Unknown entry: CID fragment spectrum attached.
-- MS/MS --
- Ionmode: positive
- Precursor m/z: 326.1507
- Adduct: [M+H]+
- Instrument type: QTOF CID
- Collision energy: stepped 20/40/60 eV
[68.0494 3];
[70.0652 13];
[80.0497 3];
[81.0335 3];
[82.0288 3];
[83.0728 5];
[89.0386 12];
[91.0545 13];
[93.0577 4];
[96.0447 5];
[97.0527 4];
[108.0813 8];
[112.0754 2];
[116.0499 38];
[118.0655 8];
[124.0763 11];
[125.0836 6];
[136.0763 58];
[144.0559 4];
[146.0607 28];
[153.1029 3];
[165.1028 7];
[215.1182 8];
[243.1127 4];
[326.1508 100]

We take [M+H]+, so the intact neutral weighs 326.1507 - 1.0073 = 325.1434 Da.
10 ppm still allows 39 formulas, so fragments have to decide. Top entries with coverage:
C18H19N3O3 +2.4 ppm, 100%
C13H20ClN7O +5.0 ppm, 100%
C12H20N7O2P +5.6 ppm, 100%
Equal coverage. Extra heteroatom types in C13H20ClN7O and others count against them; C18H19N3O3 stands (+2.4 ppm, RDBE 11).
Main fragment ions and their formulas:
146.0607 C9H8NO+, loss of C9H12N2O2
136.0763 C8H10NO+, loss of C10H10N2O2
124.0763 C7H10NO+, loss of C11H10N2O2
116.0499 C8H6N+, loss of C10H14N2O3
91.0545 C7H7+, loss of C11H13N3O3; benzyl/tropylium
89.0386 C7H5+, loss of C11H15N3O3
70.0652 C4H8N+, loss of C14H12N2O3; pyrrolinium (proline/pyrrolidine immonium)
Annotation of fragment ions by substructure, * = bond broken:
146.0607 *COc1ccc(CC#N)cc1
136.0763 *CCCC(*)c1cc(C)no1
124.0763 *CCC(*)c1cc(C)no1
116.0499 *c1ccc(CC#N)cc1
This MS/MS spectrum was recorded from Cc1cc(C2CCCN2C(=O)COc2ccc(CC#N)cc2)on1, which has the formula C18H19N3O3.
